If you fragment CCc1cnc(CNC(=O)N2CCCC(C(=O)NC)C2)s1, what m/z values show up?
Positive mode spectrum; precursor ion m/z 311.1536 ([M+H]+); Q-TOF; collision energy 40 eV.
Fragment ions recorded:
84.081,28 C5H10N+ | 99.026,17 | 100.076,3 C5H10NO+ | 112.076,25 C6H10NO+ | 114.092,12 C6H12NO+ | 125.107,5 C7H13N2+ | 126.038,100 C6H8NS+ | 128.033,6 | 141.102,2 C7H13N2O+ | 143.118,29 C7H15N2O+ | 169.043,10 C7H9N2OS+
Ion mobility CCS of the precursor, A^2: 172.0
